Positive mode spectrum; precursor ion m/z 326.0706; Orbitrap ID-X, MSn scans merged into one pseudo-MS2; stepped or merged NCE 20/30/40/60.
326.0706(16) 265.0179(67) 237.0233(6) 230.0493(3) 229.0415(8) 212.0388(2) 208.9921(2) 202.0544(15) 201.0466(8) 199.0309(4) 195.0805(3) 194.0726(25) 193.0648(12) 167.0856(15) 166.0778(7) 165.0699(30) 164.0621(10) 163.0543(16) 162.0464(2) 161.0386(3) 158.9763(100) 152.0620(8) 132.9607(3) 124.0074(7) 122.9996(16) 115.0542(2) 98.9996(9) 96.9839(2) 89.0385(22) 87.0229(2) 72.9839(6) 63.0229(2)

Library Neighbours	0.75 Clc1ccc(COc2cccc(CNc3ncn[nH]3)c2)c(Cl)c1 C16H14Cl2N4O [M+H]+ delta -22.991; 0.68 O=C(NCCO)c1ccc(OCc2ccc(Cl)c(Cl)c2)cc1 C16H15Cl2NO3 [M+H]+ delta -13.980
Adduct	[M+H]+
Candidate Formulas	C16H17Cl2NO2 (-1.0 ppm), C8H16F4N3O2PS (-1.1 ppm), C12H12FN5O3S (-3.6 ppm), C10H15NO11 (-3.7 ppm); 39 CHNOPSFCl formulas within 5 ppm
Formula	C16H17Cl2NO2
Smiles	OCCNCc1cccc(OCc2ccc(Cl)cc2Cl)c1
